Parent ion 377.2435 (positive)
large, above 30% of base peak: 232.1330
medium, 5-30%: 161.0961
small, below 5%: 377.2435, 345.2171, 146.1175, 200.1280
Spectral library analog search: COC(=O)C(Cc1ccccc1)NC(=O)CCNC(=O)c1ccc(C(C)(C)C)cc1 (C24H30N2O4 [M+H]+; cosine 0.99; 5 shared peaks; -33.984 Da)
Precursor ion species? [M+H]+
Identify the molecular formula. C21H32N2O4
Substructures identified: ester; amide; methoxy; benzene ring
Predicted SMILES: COC(=O)C(CC(C)C)NC(=O)CCNC(=O)c1ccc(C(C)(C)C)cc1
Instrument: Orbitrap ID-X
CE: NCE 20%
